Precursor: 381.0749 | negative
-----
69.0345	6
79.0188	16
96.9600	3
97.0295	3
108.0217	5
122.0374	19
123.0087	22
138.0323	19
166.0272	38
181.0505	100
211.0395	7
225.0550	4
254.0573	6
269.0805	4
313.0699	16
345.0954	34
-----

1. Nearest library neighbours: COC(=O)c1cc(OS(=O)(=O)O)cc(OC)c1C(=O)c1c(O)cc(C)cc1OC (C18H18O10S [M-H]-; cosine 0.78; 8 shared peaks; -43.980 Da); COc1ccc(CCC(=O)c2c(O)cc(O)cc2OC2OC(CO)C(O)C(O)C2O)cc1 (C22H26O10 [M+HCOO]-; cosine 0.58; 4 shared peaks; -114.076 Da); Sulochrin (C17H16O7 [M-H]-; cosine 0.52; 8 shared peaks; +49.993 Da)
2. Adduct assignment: [M+Cl]-
3. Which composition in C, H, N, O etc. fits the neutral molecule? C18H18O7
4. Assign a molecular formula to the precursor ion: C18H18ClO7-
5. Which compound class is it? Benzenoids > Benzene and substituted derivatives > Benzophenones
6. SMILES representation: Oc1cc(OC)c(C(=O)c2c(O)cc(C)cc2OC)c(C(=O)OC)c1
7. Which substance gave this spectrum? Monomethylsulochrin
8. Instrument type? Orbitrap ID-X, MSn scans merged into one pseudo-MS2
9. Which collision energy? merged NCE 15/20/40/60
